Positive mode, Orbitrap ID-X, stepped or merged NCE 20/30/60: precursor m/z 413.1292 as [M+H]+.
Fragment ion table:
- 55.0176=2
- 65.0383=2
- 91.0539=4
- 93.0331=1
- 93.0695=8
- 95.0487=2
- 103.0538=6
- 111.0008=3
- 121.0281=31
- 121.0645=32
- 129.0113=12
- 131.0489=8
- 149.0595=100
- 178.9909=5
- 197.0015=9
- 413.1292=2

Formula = C20H20N4O4S
Smiles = CCOc1ccccc1C(=O)N1CCN(C(=O)c2cnc3sccn3c2=O)CC1
